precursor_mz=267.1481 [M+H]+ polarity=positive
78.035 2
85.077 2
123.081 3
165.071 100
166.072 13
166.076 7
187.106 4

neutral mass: 266.1419
formula: C17H18N2O
name: N-ethyl-2-[(9H-fluoren-9-yl)amino]acetamide
smiles: c1ccc2c(c1)C(NCC(=O)NCC)c1ccccc1-2
instrument: Bruker timsTOF Pro 2
collision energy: 40 eV
ccs: 161.4
